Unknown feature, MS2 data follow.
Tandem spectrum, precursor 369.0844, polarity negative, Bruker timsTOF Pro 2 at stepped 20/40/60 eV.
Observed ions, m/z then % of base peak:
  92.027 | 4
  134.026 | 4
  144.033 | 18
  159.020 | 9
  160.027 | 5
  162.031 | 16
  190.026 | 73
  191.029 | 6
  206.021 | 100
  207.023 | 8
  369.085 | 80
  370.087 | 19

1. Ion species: [M-H]-
2. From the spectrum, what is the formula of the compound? C17H14N4O6
3. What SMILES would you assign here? O(C)c1ccc(-c2nonc2NC(=O)c2cccc([N+](=O)[O-])c2)cc1OC
